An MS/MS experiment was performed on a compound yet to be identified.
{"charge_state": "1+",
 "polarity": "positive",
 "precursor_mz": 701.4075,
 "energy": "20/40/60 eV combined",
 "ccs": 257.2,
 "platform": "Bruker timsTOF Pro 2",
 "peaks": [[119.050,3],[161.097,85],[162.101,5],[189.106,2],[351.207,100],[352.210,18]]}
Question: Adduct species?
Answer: [2M+H]+
Question: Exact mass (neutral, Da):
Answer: 350.1994
Question: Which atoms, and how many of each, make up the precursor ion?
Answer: C44H53N4O4+
Question: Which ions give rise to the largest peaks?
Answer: 351.207 C22H27N2O2+; 161.097 C11H13O+
Question: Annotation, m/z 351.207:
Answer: C22H27N2O2+
Question: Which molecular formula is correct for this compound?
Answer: C22H26N2O2
Question: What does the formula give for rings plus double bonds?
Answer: 11
Question: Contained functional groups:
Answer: lactam, secondary amine, benzene ring
Question: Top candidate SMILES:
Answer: c1ccc(CNCc2cccc3c2OC(C)(C)C3)cc1N1CCCC1=O
